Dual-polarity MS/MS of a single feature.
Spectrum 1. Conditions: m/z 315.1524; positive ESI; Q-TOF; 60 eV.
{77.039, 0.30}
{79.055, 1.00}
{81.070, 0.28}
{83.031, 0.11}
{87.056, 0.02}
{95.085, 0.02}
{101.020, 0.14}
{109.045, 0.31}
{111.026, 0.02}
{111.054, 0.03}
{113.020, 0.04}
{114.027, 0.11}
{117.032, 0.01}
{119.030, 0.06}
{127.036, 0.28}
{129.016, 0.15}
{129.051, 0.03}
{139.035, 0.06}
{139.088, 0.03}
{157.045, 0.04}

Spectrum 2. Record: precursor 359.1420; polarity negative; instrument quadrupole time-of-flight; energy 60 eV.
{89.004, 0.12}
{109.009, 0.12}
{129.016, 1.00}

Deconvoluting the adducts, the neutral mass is 314.1451 from 315.1524 as [M+H]+; 314.1438 from 359.1420 as [M+HCOO]-.
Q: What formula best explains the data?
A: C15H20F2N2O3
Q: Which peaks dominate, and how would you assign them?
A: from the [M+H]+ precursor, 129.016 C6H3F2O+, 127.036 C7H5F2+, 109.045 C7H6F+, 81.070 C6H9+, 77.039 C6H5+
Q: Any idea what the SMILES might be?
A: O=C(NCCOc1ccc(F)cc1F)NCCC1(O)CCC1
